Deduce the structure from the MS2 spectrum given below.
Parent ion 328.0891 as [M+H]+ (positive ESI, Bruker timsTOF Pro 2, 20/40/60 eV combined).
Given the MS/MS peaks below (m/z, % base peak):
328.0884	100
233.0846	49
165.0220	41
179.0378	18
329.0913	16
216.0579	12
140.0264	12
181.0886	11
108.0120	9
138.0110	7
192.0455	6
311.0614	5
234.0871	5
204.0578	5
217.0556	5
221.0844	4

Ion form [M+H]+; neutral M computed as 328.0891 - 1.0073 = 327.0818.
There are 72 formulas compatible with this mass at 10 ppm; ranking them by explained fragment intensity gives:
C17H11F2N3O2 -0.3 ppm, 92%
C12H12ClF2N7 +2.3 ppm, 92%
C20H10FN3O +3.2 ppm, 92%
C14H18ClN3O2S +3.1 ppm, 89%
Explained-intensity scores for C14H18ClN3O2S and C17H11F2N3O2 are indistinguishable; the molecular formula is C14H18ClN3O2S (+3.1 ppm, RDBE 7).
Peak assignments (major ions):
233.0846 C13H14ClN2+, loss of CH5NO2S
216.0579 C13H11ClN+, loss of CH8N2O2S
179.0378 C9H8ClN2+, loss of C5H11NO2S
165.0220 C8H6ClN2+, loss of C6H13NO2S
140.0264 C7H7ClN+, loss of C7H12N2O2S
Our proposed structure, CS(=O)(=O)NCC1CCCN(c2c(Cl)cccc2C#N)C1, matches the formula C14H18ClN3O2S.
Closely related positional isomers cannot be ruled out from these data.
